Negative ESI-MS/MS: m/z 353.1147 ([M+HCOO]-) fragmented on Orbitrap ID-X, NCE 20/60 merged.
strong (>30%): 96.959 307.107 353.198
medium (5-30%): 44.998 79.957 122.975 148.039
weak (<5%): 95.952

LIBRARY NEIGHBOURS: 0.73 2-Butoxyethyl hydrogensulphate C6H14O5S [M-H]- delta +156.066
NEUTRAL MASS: 308.1161
FORMULA: C18H16N2O3
SMILES: Cc1ccc2c(c1)NC(=O)c1cc(NC(=O)C3CC3)ccc1O2
